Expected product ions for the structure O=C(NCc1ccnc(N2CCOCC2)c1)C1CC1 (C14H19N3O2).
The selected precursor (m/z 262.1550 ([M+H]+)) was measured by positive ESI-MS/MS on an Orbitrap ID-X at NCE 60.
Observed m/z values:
{"mzs": [41.038,69.033,80.049,92.049,106.065,107.060,119.060,121.076,132.068,133.076,134.084,148.087,149.095,150.103,176.082,178.110],
 "intensities": [10,66,12,12,11,13,10,50,26,36,100,20,20,12,10,9]}
